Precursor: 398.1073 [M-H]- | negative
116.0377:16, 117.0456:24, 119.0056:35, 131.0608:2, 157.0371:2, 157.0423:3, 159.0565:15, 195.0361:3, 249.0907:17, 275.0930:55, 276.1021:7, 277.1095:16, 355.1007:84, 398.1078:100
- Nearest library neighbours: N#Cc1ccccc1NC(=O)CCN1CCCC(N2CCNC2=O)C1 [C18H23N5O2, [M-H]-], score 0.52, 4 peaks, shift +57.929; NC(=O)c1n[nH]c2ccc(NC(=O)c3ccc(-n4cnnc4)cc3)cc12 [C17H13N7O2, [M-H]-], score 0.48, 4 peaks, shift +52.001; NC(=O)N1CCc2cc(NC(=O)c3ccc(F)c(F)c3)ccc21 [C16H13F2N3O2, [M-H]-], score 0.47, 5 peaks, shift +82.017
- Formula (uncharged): C19H15F2N5O3
- Formula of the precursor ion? C19H14F2N5O3-
- What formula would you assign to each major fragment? 355.1007 C18H13F2N4O2-, 277.1095 C16H13N4O-, 275.0930 C16H11N4O-, 119.0056 C3HF2N2O-, 117.0456 C7H5N2-
- SMILES: NC(=O)N1CCc2ccc(NC(=O)c3ccc(-c4noc(C(F)F)n4)cc3)cc21
- Instrument: Bruker timsTOF Pro 2
- Energy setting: stepped 20/40/60 eV
- Collision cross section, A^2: 220.6
